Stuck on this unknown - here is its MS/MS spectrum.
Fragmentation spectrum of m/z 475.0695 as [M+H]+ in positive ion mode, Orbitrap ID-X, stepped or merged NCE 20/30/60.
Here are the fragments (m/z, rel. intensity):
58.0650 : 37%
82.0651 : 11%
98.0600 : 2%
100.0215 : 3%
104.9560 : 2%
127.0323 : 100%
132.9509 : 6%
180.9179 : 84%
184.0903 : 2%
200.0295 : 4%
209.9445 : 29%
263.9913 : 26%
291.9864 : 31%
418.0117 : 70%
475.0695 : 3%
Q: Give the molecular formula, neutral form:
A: C18H23ClN4O3S3
Q: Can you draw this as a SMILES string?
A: CCN1CCc2nc(NC(=O)C3CCN(S(=O)(=O)c4ccc(Cl)s4)CC3)sc2C1
